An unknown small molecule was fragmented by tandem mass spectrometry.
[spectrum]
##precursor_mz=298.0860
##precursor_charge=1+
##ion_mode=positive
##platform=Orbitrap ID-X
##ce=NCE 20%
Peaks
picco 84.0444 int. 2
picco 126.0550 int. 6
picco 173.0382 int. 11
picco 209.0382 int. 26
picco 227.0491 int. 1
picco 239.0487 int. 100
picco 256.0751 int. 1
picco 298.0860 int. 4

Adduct [M+H]+ -> M = 298.0860 - 1.0073 = 297.0787 Da
formula_candidates=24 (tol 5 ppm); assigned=C12H15N3O4S; error=+1.3 ppm; rdbe=7
Product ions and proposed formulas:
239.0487 C10H11N2O3S+, loss of C2H5NO
209.0382 C9H9N2O2S+, loss of C3H7NO2
173.0382 C6H9N2O2S+, loss of C6H7NO2
126.0550 C6H8NO2+, loss of C6H8N2O2S
The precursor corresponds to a C12H15N3O4S species with structure CC(=O)N1CC(C(=O)Nc2ncc(C3(O)COC3)s2)C1.
